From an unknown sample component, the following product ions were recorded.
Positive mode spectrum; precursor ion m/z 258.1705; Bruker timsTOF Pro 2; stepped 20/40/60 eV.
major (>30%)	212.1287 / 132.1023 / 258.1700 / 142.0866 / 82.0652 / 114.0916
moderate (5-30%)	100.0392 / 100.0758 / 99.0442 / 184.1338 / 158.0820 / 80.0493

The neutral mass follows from [M+H]+ as 258.1705 - 1.0073 = 257.1632 Da.
For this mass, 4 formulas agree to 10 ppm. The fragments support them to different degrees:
C13H23NO4 +2.0 ppm, 100%
C14H19N5 -3.2 ppm, 12%
C14H24FNS +7.3 ppm, 12%
C11H20FN5O -7.6 ppm, 24%
Top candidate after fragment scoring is C13H23NO4 at +2.0 ppm with RDBE 3.
Peak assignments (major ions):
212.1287 C11H18NO3+, loss of ethanol (C2H6O)
184.1338 C10H18NO2+, loss of C3H6O2 (methyl acetate or propionic acid)
142.0866 C7H12NO2+, loss of C6H12O2
132.1023 C6H14NO2+, loss of C7H10O2
114.0916 C6H12NO+, loss of C7H12O3
100.0758 C5H10NO+, loss of C8H14O3
100.0392 C4H6NO2+, loss of C9H18O2
99.0442 C5H7O2+, loss of C8H17NO2
82.0652 C5H8N+, loss of C8H16O4
With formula C13H23NO4, the structure that explains the spectrum is CCOC1CC(C(=O)N2CC(OC)CC2CO)C1.
Stereo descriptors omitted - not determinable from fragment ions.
